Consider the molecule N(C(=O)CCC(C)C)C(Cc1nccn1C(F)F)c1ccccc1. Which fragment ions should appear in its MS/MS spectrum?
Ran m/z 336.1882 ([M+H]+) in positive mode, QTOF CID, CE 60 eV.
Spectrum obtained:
strong (>30%): 106.0657 169.0768 171.0924
medium (5-30%): 77.0390 [C6H5+] 79.0547 [C6H7+] 83.0609 [C4H7N2+] 103.0546 [C8H7+] 115.0549 130.0656 [C9H8N+] 133.0580 [C5H7F2N2+] 156.0690 221.0889 [C12H11F2N2+]
weak (<5%): 81.0704 [C6H9+] 127.0553 144.0811 [C10H10N+] 154.0656 [C11H8N+]
CCS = 183.2
